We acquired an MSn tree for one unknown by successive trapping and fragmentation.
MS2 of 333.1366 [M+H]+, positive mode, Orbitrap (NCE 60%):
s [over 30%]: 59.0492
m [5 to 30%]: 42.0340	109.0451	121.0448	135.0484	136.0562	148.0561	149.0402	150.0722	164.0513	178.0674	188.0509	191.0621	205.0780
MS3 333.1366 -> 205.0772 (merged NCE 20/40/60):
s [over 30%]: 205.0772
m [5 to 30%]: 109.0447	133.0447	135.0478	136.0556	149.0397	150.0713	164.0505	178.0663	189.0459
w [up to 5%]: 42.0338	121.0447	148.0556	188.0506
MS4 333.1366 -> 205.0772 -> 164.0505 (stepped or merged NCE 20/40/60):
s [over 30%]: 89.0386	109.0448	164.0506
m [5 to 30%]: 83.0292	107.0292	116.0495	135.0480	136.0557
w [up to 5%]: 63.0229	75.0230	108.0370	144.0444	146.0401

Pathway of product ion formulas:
C16H18FN4O3+ -(C5H8N2O2)-> C11H10FN2O+ -(C2H3N)-> C9H7FNO+
Formula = C16H17FN4O3
Smiles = COC(C)c1noc(COc2ccc(F)cc2-c2ccnn2C)n1
